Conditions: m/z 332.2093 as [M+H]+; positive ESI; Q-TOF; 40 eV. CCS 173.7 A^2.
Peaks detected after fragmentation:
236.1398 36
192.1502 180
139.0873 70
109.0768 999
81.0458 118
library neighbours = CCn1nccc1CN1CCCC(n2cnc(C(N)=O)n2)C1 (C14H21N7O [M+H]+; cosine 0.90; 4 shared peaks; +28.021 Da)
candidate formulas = C12H28F3N5S (+0.8 ppm), C15H30N3O3P (-1.4 ppm), C17H25N5O2 (+3.6 ppm), C17H33NOS2 (+5.0 ppm), C12H23F2N9 (-7.3 ppm); 16 CHNOPSFCl formulas within 10 ppm
formula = C17H25N5O2
fragments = 236.1398 C12H18N3O2+, 192.1502 C11H18N3+, 139.0873 C7H11N2O+, 109.0768 C6H9N2+, 81.0458 C4H5N2+
rdbe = 8
smiles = CCn1nccc1CN1CCCCC1c1nnc(C2CCCO2)o1
